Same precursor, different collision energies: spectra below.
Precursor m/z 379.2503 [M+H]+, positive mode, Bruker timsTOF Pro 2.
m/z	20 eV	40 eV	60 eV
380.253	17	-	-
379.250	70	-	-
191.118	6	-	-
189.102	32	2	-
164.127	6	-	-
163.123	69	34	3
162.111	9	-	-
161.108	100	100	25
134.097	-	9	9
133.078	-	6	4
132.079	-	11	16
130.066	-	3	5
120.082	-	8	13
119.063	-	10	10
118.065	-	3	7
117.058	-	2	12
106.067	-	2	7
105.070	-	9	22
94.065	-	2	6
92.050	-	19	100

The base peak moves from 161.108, C10H13N2+, at the lowest energy to 92.050, C6H6N+, at the highest.
1. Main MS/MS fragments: 189.102 C11H13N2O+; 163.123 C10H15N2+; 161.108 C10H13N2+; 120.082 C8H10N+; 117.058 C8H7N+; 105.070 C8H9+; 92.050 C6H6N+
2. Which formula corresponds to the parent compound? C23H30N4O
3. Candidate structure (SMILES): Cc1ccccc1CN1CCN(C(=O)CN(Cc2ccccn2)C2CC2)CC1
